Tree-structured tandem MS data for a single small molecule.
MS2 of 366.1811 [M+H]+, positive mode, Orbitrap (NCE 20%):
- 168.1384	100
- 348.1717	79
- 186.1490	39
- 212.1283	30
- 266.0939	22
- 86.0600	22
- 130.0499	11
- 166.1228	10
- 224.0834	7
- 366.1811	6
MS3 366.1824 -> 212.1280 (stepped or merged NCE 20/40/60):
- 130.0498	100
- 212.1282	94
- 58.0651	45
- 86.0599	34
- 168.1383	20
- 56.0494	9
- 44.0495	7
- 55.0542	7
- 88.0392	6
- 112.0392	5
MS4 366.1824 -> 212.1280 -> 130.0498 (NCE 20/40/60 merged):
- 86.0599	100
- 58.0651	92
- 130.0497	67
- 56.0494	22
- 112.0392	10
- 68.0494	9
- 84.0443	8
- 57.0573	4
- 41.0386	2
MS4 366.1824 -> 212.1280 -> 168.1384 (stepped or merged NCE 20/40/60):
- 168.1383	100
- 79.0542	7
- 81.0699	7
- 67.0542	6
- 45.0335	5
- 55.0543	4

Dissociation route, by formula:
C18H25FN3O4+ -(C7H7FN2O)-> C11H18NO3+ -(CO2)-> C10H18NO+
So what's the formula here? C18H24FN3O4. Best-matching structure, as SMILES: NC(=O)c1cc(NC(=O)N2CCOCC2C2CCCCC2O)ccc1F.
